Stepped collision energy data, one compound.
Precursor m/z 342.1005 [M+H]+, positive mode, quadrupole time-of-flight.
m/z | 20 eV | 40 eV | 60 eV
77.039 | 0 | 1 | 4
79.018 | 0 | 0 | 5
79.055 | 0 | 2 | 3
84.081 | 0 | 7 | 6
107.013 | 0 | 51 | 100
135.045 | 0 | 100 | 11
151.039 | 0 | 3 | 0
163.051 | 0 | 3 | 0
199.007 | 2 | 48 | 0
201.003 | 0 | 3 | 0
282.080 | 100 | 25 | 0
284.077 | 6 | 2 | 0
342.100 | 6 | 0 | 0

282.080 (C13H16NO4S+) dominates at low energy and 107.013 (C6H3O2+) at high energy.
{"fragments": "282.080 C13H16NO4S+, 199.007 C8H7O4S+, 135.045 C8H7O2+, 107.013 C6H3O2+", "formula": "C15H19NO6S", "smiles": "O=C(O)CC1CCCCN1S(=O)(=O)c1cccc2c1OCCO2"}
